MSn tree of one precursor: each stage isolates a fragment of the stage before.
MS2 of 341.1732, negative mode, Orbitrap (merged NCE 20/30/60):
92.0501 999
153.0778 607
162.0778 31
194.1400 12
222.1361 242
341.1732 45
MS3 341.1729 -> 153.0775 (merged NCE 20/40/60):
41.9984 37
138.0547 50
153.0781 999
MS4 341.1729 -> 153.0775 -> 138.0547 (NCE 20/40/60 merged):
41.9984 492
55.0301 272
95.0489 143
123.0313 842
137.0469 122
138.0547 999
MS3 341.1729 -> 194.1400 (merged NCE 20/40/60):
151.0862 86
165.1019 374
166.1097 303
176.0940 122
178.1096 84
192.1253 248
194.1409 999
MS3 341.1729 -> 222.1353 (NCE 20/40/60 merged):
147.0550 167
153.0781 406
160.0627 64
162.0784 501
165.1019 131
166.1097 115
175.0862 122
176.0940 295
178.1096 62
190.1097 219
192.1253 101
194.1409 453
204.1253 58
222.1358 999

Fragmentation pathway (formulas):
C17H21N6O2- -(C8H5NO2)-> C9H16N5-
C17H21N6O2- -(C7H5NO)-> C10H16N5O-
Question: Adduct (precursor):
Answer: [M-H]-
Question: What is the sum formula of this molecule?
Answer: C17H22N6O2
Question: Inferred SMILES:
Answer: CN(C)c1nc(N2CCOCC2)ncc1NC(=O)Nc1ccccc1
